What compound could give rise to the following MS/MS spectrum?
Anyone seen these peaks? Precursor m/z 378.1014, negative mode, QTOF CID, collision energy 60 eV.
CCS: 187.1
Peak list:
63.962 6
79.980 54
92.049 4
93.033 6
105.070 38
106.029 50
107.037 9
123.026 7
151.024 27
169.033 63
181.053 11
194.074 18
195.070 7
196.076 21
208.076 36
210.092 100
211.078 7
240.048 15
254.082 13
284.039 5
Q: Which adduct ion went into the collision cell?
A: [M-H]-
Q: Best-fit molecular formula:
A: C18H21NO6S
Q: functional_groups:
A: carboxylic acid, alcohol, aniline nitrogen, sulfonamide, benzene ring
Q: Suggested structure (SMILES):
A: Cc1ccc(S(=O)(=O)Nc2ccc(C(=O)O)cc2OCCCO)c(C)c1
Q: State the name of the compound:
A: 4-(2,4-dimethylbenzenesulfonamido)-3-(3-hydroxypropoxy)benzoic acid
